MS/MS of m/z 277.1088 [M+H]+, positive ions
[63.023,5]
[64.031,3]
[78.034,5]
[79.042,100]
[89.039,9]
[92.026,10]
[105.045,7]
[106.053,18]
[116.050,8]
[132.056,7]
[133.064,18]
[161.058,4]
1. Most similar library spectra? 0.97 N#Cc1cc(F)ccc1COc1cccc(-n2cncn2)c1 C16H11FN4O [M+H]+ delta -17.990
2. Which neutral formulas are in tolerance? C8H14ClFN8 (+0.5 ppm), C16H12N4O (+1.5 ppm), C7H19Cl2FN6 (-6.2 ppm), C10H17ClN4O3 (+9.4 ppm); 26 CHNOPSFCl formulas within 10 ppm
3. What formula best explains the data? C16H12N4O
4. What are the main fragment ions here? 161.058 C8H7N3O+; 132.056 C7H6N3+; 116.050 C8H6N+; 89.039 C7H5+; 63.023 C5H3+
5. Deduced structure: N#Cc1ccccc1COc1cccc(-n2cncn2)c1
6. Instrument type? Bruker timsTOF Pro 2
7. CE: 60 eV
8. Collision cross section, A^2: 163.1
